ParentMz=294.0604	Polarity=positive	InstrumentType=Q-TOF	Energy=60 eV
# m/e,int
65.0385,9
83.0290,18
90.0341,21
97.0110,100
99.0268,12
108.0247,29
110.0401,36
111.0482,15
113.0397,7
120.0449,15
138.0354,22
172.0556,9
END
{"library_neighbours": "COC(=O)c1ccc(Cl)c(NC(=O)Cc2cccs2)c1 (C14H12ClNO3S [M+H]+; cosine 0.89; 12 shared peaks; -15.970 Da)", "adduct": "[M+H]+", "candidate_formulas": "C8H12ClN5O5 (+1.5 ppm), C14H12FNO3S (+3.2 ppm), C13H15Cl2F2N (-6.3 ppm), C9H7N7O5 (+7.7 ppm), C11H8FN5O4 (-9.9 ppm); 52 CHNOPSFCl formulas within 10 ppm", "formula": "C14H12FNO3S", "fragments": "138.0354 C7H5FNO+; 110.0401 C6H5FN+; 108.0247 C6H3FN+; 97.0110 C5H5S+; 90.0341 C6H4N+", "groups": "ester, amide, methoxy, benzene ring, thiophene, aryl fluoride", "name": "methyl 4-fluoro-3-[2-(thiophen-2-yl)acetamido]benzoate", "smiles": "COC(=O)c1ccc(F)c(NC(=O)Cc2cccs2)c1"}
